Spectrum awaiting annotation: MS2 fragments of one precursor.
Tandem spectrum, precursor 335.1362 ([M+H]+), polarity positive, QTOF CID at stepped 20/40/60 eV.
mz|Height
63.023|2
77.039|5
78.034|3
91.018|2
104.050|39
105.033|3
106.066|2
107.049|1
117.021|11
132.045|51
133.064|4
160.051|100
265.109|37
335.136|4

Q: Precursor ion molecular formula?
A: C16H15N8O+
Q: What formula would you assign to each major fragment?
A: 265.109 C15H13N4O+, 160.051 C8H6N3O+, 132.045 C8H6NO+, 104.050 C7H6N+, 77.039 C6H5+
Q: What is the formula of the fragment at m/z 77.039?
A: C6H5+
Q: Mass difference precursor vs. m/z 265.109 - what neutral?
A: CH2N4
Q: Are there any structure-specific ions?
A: 105.033 = benzoyl, 77.039 = phenyl
Q: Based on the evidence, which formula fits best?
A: C16H14N8O
Q: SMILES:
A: Cn1nnc2cc(C(=O)Nc3ccc(Cc4nnn[nH]4)cc3)ccc21
